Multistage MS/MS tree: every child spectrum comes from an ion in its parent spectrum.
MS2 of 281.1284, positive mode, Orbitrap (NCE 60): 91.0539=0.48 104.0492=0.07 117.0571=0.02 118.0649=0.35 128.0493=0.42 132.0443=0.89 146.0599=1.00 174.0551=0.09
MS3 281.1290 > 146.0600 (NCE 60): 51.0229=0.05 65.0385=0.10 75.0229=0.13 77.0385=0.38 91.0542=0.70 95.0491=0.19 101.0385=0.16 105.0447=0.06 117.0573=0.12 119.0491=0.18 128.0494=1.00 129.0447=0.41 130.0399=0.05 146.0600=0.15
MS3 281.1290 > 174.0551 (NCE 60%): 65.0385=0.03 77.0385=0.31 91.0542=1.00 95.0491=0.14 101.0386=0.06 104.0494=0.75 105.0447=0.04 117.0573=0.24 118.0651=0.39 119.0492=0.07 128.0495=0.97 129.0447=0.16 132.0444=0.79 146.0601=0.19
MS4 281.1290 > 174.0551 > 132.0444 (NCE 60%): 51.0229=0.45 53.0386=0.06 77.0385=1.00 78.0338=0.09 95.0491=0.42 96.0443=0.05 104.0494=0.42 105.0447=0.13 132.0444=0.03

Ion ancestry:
C17H17N2O2+ -(C8H9NO)-> C9H8NO+
C17H17N2O2+ -(C7H9N)-> C10H8NO2+ -(C2H2O)-> C8H6NO+
Q: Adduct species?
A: [M+H]+
Q: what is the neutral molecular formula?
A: C17H16N2O2
Q: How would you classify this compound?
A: Organoheterocyclic compounds > Indoles and derivatives > Indolyl carboxylic acids and derivatives
Q: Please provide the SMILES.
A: O=C(O)C(NCc1ccccc1)c1c[nH]c2ccccc12
Q: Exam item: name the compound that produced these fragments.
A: (benzylamino)(1H-indol-3-yl)acetic acid
